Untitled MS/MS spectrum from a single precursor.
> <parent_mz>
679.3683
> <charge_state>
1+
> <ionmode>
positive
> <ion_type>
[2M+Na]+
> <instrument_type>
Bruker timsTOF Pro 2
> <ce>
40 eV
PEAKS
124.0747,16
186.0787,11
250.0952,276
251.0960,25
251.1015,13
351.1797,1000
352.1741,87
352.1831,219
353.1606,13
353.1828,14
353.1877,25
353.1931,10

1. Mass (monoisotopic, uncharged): 328.1899
2. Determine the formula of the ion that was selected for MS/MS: C36H48N8NaO4+
3. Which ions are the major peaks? 351.1797 C18H24N4NaO2+, 250.0952 C13H13N3NaO+
4. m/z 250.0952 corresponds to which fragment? C13H13N3NaO+
5. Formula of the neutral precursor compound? C18H24N4O2
6. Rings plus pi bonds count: 9
7. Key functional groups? alcohol; urea; benzene ring; pyrrolidine; pyrazole
8. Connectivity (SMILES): n1(-c2ccccc2CNC(=O)N2CCCC2CO)nc(C)cc1C
